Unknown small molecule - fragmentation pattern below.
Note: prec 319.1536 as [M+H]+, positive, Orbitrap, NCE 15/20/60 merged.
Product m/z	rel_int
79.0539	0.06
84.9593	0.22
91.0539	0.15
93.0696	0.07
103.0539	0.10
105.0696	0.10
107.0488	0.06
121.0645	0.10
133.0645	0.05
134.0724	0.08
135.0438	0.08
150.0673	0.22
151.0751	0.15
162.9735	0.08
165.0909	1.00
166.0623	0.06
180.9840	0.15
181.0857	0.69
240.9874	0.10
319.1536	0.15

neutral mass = 318.1467
precursor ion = C18H23O5+
fragments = 181.0857 C10H13O3+, 165.0909 C10H13O2+, 150.0673 C9H10O2+
diagnostic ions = 121.0645 = methoxybenzyl, 91.0539 = benzyl/tropylium
formula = C18H22O5
class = Phenylpropanoids and polyketides / Stilbenes
np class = Shikimates and Phenylpropanoids; Stilbenoids
name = Chrysotoxine
smiles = COc1ccc(CCc2cc(OC)c(O)c(OC)c2)cc1OC
